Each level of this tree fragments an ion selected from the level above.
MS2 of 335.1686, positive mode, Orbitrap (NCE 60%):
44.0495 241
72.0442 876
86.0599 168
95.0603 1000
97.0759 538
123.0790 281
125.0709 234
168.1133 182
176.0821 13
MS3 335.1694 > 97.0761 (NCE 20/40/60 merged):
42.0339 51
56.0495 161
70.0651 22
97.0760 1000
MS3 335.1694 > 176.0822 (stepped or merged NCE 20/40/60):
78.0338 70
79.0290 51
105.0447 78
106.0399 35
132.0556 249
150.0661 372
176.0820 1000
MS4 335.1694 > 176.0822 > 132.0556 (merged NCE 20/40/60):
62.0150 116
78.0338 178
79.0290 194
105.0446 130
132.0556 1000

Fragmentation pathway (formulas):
C14H22F3N4O2+ -(C9H13F3N2O2)-> C5H9N2+
C14H22F3N4O2+ -(C5H12F3NO)-> C9H10N3O+ -(C2H4O)-> C7H6N3+
adduct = [M+H]+
formula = C14H21F3N4O2
smiles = CC(C)C(NC(=O)N1CCOC(c2ccnn2C)C1)C(F)(F)F
